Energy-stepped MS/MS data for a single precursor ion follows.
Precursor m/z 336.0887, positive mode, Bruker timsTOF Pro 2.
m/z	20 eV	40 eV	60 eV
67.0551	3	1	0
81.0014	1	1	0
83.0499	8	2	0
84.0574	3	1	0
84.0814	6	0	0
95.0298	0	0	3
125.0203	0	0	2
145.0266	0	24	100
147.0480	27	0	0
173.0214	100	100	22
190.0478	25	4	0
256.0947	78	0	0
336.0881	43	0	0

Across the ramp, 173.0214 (C8H4F3O+) is the base peak at the low end and 145.0266 (C7H4F3+) at the high end.
adduct	[M+H]+
fragments	256.0947 C13H13F3NO+; 190.0478 C8H7F3NO+; 173.0214 C8H4F3O+; 147.0480 C6H11O2S+; 145.0266 C7H4F3+
formula	C14H16F3NO3S
smiles	CS(=O)(=O)CC1(CNC(=O)c2ccc(C(F)(F)F)cc2)CC1
